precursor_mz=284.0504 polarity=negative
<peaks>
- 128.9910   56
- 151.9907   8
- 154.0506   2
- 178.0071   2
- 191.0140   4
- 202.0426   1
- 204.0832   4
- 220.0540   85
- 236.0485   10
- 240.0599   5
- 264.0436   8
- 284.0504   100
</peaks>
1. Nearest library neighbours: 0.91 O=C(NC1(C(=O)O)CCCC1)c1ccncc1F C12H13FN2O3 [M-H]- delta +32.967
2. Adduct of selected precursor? [M-H]-
3. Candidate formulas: C8H10F3N3O5 (+1.5 ppm), C13H13ClFNO3 (+3.1 ppm), C11H9F2N3O4 (+5.5 ppm), C11H10ClF2N5 (-5.6 ppm), C8H11ClF3N5O (-9.6 ppm); 41 CHNOPSFCl formulas within 10 ppm
4. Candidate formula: C13H13ClFNO3
5. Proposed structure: O=C(NC1(C(=O)O)CCCC1)c1cc(Cl)ccc1F
6. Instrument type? Bruker timsTOF Pro 2
7. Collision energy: 20 eV
8. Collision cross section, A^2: 165.7
